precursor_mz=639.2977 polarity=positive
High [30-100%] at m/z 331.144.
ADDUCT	[2M+Na]+
FORMULA	C16H21FN2O3
INSTRUMENT	Bruker timsTOF Pro 2
COLLISION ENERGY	20/40/60 eV combined
CCS	243.8
